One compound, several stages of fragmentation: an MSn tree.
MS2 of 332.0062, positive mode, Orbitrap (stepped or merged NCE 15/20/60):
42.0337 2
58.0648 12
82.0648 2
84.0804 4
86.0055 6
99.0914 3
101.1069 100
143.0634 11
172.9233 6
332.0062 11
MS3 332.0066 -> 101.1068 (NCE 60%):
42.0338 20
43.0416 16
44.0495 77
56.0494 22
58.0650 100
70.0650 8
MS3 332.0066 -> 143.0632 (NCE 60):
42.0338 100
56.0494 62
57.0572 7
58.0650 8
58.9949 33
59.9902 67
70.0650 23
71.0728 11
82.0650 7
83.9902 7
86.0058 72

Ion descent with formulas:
C11H15BrN3O2S+ -(C6H2BrNO2S)-> C5H13N2+
C11H15BrN3O2S+ -(C5H4BrNO2)-> C6H11N2S+
{"adduct": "[M+H]+", "formula": "C11H14BrN3O2S", "smiles": "CN1CCN(C(=S)NC(=O)c2ccc(Br)o2)CC1"}
